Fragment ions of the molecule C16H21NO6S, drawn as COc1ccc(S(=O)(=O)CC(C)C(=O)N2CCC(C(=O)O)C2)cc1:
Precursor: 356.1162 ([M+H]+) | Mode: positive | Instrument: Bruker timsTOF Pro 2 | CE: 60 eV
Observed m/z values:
(77.0388 8) "C6H5+"
(92.0261 9) "C6H4O+"
(97.0109 6) "C5H5S+"
(111.9983 6) "C5H4OS+"
(123.0441 25)
(127.0219 24) "C6H7OS+"
(138.0144 15) "C7H6OS+"
(155.0166 100) "C7H7O2S+"
